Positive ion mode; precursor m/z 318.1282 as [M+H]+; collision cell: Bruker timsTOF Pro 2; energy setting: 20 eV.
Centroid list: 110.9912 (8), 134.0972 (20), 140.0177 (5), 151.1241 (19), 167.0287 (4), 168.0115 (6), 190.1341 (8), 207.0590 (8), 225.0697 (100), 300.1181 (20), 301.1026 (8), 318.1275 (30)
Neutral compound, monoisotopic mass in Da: 317.1198
What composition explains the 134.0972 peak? C9H12N+
Parent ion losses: H3N (ammonia) to 301.1026; H2O (water) to 300.1181
Write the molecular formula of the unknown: C16H19N3O2S
What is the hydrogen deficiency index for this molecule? 9
SMILES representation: CC(CNc1ccccc1)NC(=O)CNC(=O)c1ccsc1
